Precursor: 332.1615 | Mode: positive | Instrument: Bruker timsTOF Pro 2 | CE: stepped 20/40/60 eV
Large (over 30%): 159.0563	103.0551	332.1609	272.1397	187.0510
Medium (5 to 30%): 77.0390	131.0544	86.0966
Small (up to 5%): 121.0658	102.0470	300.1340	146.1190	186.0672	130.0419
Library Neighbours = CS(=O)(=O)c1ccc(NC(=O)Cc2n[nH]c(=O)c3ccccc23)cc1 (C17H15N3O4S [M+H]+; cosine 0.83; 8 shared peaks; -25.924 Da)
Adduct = [M+H]+
Candidate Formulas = C10H21N9O2S (+1.0 ppm), C14H28ClF2NOS (-1.8 ppm), C17H21N3O4 (+3.1 ppm), C13H25F3NO3P (+5.5 ppm), C12H27F2N3OS2 (-6.5 ppm); 44 CHNOPSFCl formulas within 10 ppm
Formula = C17H21N3O4
Precursor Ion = C17H22N3O4+
Smiles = COC(=O)C(CC(C)C)NC(=O)Cc1n[nH]c(=O)c2ccccc12
